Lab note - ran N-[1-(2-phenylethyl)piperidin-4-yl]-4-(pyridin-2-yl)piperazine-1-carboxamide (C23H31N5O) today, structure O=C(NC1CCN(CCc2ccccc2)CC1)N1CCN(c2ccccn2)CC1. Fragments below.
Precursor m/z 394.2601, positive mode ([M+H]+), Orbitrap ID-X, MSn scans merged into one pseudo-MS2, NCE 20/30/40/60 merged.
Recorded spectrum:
231.149 100
188.143 7
164.118 21
139.086 6
121.076 10
105.070 80
103.054 8
96.044 3
95.049 11
79.054 12
77.038 4
51.023 8
